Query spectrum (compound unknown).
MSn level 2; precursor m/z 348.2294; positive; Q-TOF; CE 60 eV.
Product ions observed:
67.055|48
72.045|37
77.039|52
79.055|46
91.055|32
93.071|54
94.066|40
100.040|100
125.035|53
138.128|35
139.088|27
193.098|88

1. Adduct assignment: [M+H]+
2. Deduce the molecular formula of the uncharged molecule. C19H29N3O3
3. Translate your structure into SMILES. O=C(CCc1nnc(C2CCCC2)o1)N1CCC2(O)CCCCC2C1
4. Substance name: 1-(4a-hydroxy-decahydroisoquinolin-2-yl)-3-(5-cyclopentyl-1,3,4-oxadiazol-2-yl)propan-1-one
